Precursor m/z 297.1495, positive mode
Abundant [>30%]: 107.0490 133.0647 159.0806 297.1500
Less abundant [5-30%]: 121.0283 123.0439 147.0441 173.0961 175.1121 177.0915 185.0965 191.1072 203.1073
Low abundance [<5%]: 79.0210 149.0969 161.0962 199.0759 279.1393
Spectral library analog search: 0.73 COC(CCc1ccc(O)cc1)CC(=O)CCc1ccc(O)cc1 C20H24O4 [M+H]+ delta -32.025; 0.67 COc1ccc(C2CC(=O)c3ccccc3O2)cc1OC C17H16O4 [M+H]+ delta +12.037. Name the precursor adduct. [M+H]+. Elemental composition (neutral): C19H20O3. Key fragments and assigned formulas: 159.0806 C11H11O+, 133.0647 C9H9O+, 107.0490 C7H7O+. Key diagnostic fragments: 147.0441 = coumaroyl acylium; 107.0490 = hydroxybenzyl. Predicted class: Phenylpropanoids and polyketides > Diarylheptanoids > Linear diarylheptanoids. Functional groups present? ketone; phenol; benzene ring. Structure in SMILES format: O=C(C=Cc1ccc(O)cc1)CCCCc1ccc(O)cc1. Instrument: Orbitrap ID-X. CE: NCE 20.
